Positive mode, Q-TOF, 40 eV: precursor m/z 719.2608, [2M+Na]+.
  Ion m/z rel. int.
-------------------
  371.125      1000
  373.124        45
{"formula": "C17H21ClN4O2"}
